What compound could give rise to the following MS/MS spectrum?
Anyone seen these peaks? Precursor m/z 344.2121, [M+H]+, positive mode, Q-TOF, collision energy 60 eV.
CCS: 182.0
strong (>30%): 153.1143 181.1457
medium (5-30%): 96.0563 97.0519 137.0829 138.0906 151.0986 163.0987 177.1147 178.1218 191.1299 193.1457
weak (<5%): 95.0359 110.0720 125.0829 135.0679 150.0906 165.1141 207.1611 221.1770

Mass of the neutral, [M+H]+ basis: 344.2121 - 1.0073 = 343.2048 Da
25 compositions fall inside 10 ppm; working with C15H29N5O2S (+1.8 ppm; RDBE 4).
Peak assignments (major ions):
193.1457 C10H17N4+, loss of C5H13NO2S
191.1299 C10H15N4+, loss of C5H15NO2S
181.1457 C9H17N4+, loss of C6H13NO2S
177.1147 C9H13N4+, loss of C6H17NO2S
163.0987 C8H11N4+, loss of C7H19NO2S
153.1143 C7H13N4+, loss of C8H17NO2S
151.0986 C7H11N4+, loss of C8H19NO2S
137.0829 C6H9N4+, loss of C9H21NO2S
96.0563 C4H6N3+, loss of C11H24N2O2S
Q: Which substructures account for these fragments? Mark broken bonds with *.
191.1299 *C1CCN(c2nnc(C(C)(C)C)n2*)C1
163.0987 *c1nnc(N2CCC(*)C2)n1CC
96.0563 *c1nnc(*)n1CC
Solution: 1-(5-tert-butyl-4-ethyl-4H-1,2,4-triazol-3-yl)-N-(propan-2-yl)pyrrolidine-3-sulfonamide (C15H29N5O2S), SMILES CCn1c(N2CCC(S(=O)(=O)NC(C)C)C2)nnc1C(C)(C)C.
